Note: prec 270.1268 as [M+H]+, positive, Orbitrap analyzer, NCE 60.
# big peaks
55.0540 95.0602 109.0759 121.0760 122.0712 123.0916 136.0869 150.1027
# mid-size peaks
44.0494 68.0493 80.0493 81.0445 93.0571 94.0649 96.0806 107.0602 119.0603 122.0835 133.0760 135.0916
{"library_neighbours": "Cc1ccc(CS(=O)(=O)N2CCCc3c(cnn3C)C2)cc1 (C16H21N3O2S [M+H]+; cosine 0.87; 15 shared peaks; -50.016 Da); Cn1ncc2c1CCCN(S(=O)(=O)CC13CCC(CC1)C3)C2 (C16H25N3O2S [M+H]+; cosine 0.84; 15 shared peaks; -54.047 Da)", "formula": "C12H19N3O2S", "fragments": "150.1027 C8H12N3+, 109.0759 C6H9N2+, 55.0540 C4H7+", "smiles": "C=CCCS(=O)(=O)N1CCCc2c(cnn2C)C1"}
